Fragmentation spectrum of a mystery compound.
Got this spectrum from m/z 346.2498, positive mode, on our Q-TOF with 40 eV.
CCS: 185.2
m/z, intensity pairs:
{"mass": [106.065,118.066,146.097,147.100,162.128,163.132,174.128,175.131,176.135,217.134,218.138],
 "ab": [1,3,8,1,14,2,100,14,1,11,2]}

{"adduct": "[M+H]+", "precursor_ion": "C20H32N3O2+", "formula": "C20H31N3O2", "rdbe": "7", "groups": "alcohol, aniline nitrogen, urea, benzene ring, piperidine", "smiles": "C1CCCCN1c1ccccc1CNC(=O)NCC1CCCC(O)C1"}
